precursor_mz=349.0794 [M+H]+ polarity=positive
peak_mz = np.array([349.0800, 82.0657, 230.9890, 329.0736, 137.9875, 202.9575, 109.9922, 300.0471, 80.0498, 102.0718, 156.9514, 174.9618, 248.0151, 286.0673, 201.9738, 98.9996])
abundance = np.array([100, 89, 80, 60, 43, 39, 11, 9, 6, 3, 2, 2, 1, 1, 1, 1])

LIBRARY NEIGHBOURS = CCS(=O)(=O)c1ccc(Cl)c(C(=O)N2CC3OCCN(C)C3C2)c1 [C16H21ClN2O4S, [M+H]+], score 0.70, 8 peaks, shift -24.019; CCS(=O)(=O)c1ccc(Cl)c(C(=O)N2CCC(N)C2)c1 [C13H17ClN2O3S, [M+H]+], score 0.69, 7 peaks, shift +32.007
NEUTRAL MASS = 348.0711
FORMULA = C14H18ClFN2O3S
GROUPS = amide; sulfone; secondary amine; benzene ring; piperidine; aryl chloride
SMILES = CCS(=O)(=O)c1ccc(Cl)c(C(=O)NC2CCNCC2F)c1
INSTRUMENT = Bruker timsTOF Pro 2
COLLISION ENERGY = stepped 20/40/60 eV
CCS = 185.2
